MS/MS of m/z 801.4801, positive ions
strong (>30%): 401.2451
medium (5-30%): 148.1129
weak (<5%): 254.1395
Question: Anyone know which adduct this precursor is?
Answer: [2M+H]+
Question: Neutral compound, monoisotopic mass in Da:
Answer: 400.2362
Question: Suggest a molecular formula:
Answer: C23H32N2O4
Question: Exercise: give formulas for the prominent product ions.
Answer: 401.2451 C23H33N2O4+; 254.1395 C13H20NO4+; 148.1129 C10H14N+
Question: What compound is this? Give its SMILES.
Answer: c1c(C)cc(C)c(N2CC(C(=O)N3CCOCC4(CCOCC4)C3)CC2=O)c1C
Question: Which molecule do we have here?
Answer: 4-{3,8-dioxa-11-azaspiro[5.6]dodecane-11-carbonyl}-1-(2,4,6-trimethylphenyl)pyrrolidin-2-one
Question: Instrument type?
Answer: Bruker timsTOF Pro 2
Question: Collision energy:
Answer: 20/40/60 eV combined
Question: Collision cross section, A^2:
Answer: 286.7
